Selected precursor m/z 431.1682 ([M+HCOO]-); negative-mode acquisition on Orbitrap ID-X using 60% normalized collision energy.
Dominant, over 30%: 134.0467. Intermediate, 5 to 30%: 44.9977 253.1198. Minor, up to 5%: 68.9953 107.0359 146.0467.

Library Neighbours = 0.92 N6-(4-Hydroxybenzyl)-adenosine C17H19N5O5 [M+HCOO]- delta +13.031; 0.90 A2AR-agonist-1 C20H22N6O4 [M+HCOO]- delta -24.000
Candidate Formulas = C18H22N6O4 (-0.7 ppm), C12H23N10O3P (+2.0 ppm), C16H32FO5PS (+2.0 ppm); 52 CHNOPSFCl formulas within 5 ppm
Formula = C18H22N6O4
Fragments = 146.0467 C6H4N5-, 134.0467 C5H4N5-
Rdbe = 11
Class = Nucleosides, nucleotides, and analogues / Purine nucleosides
Groups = alcohol, aniline nitrogen, benzene ring, imidazole, pyrimidine
Name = APNEA
Smiles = Nc1ccc(CCNc2ncnc3c2ncn3C2OC(CO)C(O)C2O)cc1
